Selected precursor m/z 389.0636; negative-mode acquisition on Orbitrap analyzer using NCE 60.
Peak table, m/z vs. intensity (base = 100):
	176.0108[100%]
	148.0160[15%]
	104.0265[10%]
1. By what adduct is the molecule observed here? [M+Cl]-
2. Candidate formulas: C14H21Cl2F5 (+0.4 ppm), C13H15F5N4S (+1.2 ppm), C10H16F6N4OS (-2.0 ppm), C16H18O9 (-2.5 ppm), C14H17F3O7 (+4.4 ppm); 56 CHNOPSFCl formulas within 5 ppm
3. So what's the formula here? C16H18O9
4. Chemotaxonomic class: Coumarin glycosides
5. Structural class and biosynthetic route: Shikimates and Phenylpropanoids / Coumarins
6. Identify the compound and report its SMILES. COc1cc2ccc(=O)oc2cc1OC1OC(CO)C(O)C(O)C1O
7. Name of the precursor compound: Scopolin
8. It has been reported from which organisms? Murraya paniculata, Artemisia iwayomogi, Artemisia gmelinii, Salsola laricifolia and 32 more
